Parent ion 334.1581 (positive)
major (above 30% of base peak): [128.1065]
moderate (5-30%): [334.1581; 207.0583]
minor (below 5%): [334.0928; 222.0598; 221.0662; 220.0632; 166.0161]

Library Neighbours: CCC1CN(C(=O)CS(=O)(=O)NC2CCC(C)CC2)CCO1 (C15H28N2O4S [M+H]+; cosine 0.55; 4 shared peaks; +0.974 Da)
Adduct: [M+H]+
Formula: C17H23N3O2S
Fragments: 207.0583 C10H11N2OS+; 128.1065 C7H14NO+
Smiles: COc1ccc(-c2cnc(SCCNC(=O)C(C)(C)C)[nH]2)cc1
Instrument: Orbitrap ID-X
Collision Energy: NCE 20%
